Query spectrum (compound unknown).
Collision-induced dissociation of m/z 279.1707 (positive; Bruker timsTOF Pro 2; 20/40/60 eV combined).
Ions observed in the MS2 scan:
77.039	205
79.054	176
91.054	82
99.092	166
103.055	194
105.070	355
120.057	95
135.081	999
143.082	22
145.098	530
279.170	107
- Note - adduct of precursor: [M+H]+
- Neutral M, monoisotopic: 278.1630
- Formula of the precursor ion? C15H23N2O3+
- Which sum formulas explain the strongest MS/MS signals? 145.098 C6H13N2O2+; 135.081 C9H11O+; 105.070 C8H9+; 103.055 C8H7+; 77.039 C6H5+
- What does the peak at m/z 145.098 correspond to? C6H13N2O2+
- Neutral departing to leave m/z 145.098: C9H10O
- Which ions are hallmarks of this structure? 91.054 = benzyl/tropylium; 77.039 = phenyl
- Molecular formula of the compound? C15H22N2O3
- rdbe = 6
- List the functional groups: carboxylic acid, methoxy, tertiary amine, benzene ring, piperazine
- Which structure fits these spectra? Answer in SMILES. N1(CC(=O)O)CCN(C(C)c2cccc(OC)c2)CC1
